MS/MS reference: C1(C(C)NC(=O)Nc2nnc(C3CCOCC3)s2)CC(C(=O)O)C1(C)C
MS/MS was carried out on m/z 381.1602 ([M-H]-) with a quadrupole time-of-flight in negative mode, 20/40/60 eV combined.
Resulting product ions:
# small (0-5%)
337.1699 [C16H25N4O2S-] / 152.1079 [C9H14NO-]
# medium (5-30%)
381.1618 [C17H25N4O4S-] / 72.9873
# large (30-100%)
196.0978 [C10H14NO3-] / 184.0553 [C7H10N3OS-] / 170.1190 [C9H16NO2-]
CCS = 201.6
